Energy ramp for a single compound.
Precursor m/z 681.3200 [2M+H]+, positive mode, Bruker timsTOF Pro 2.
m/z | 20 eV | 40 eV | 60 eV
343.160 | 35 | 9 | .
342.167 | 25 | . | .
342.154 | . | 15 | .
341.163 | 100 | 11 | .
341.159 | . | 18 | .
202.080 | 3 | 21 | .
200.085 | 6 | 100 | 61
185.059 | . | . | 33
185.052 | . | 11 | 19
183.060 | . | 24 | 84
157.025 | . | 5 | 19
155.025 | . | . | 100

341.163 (C17H26ClN2O3+) rules the low-energy spectrum, and 155.025 (C8H8ClO+) rules the high-energy one.
1. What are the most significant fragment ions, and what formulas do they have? 341.163 C17H26ClN2O3+, 200.085 C10H15ClNO+, 155.025 C8H8ClO+
2. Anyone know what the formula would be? C17H25ClN2O3
3. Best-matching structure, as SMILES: CCOc1ccc(Cl)cc1CCNC(=O)NC1CCC(O)CC1
